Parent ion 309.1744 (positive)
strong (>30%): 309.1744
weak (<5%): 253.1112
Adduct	[M+H]+
Candidate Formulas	C15H24N4OS (+0.1 ppm), C16H30Cl2O (-0.8 ppm), C13H26FN2O3P (+2.0 ppm), C10H19F3N8 (-4.4 ppm), C14H28O5S (+4.5 ppm); 9 CHNOPSFCl formulas within 5 ppm
Formula	C15H24N4OS
Smiles	CSc1nc(C)cc(N2CCC(C(=O)NC(C)(C)C)C2)n1
Instrument	Orbitrap ID-X
Collision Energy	20% (normalized)
